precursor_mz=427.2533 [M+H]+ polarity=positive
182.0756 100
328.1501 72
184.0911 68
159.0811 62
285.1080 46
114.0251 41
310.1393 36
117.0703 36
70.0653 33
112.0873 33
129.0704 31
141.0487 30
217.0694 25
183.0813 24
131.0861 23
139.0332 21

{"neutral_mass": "426.2453", "formula": "C24H34N4OS", "fragments": "328.1501 C18H22N3OS+, 285.1080 C16H17N2OS+, 184.0911 C8H14N3S+, 182.0756 C8H12N3S+, 159.0811 C11H11O+", "smiles": "n1c(CN2CCC(C)CC2)csc1N1CCN(C(=O)CCCc2ccccc2)CC1", "name": "1-(4-{4-[(4-METHYLPIPERIDIN-1-YL)METHYL]-1,3-THIAZOL-2-YL}PIPERAZIN-1-YL)-4-PHENYLBUTAN-1-ONE", "instrument": "Orbitrap ID-X", "collision_energy": "NCE 60%"}
